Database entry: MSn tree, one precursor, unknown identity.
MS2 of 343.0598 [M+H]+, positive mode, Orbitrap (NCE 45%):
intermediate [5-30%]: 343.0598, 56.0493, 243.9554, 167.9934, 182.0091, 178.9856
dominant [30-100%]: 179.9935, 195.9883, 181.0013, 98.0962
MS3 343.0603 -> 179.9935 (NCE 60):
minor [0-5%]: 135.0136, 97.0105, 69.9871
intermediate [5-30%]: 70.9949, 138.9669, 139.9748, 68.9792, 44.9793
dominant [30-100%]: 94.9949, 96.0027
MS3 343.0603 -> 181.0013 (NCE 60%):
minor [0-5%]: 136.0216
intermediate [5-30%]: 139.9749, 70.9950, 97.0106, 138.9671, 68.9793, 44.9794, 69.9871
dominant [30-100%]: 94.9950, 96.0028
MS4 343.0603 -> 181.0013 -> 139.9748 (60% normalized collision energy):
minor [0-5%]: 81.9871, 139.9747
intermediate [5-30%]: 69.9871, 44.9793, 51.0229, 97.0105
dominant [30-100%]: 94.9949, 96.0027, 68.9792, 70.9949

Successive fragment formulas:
C14H19N2O2S3+ -(C6H13NO2S)-> C8H6NS2+
C14H19N2O2S3+ -(C6H12NO2S)-> C8H7NS2+ -(C2H3N)-> C6H4S2+
Formula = C14H18N2O2S3
Smiles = Cc1nc(-c2ccc(S(=O)(=O)N3CCC(C)CC3)s2)cs1
